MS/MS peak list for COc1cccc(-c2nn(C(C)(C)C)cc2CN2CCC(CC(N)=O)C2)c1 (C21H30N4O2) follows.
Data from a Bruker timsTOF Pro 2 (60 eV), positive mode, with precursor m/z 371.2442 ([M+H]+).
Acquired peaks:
medium, 5-30%: 117.0580 / 130.0662 / 144.0691 / 170.0609
tall, above 30% of base peak: 145.0549 / 160.0765 / 172.0637 / 187.0871
CCS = 196.6
